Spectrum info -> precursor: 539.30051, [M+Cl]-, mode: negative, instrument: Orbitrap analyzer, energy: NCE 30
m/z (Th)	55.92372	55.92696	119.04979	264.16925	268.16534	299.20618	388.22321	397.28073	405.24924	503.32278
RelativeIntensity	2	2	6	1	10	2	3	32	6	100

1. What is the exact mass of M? 504.3312
2. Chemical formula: C27H44N4O5
3. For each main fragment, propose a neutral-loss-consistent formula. 503.32278 C27H43N4O5-, 405.24924 C21H33N4O4-, 397.28073 C20H37N4O4-, 268.16534 C13H22N3O3-, 119.04979 C8H7O-
4. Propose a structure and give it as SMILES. CCCCCC(=O)NC(Cc1ccc(O)cc1)C(=O)NC(C(=O)NCCCCCC(N)=O)C(C)CC
5. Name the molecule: dihexa
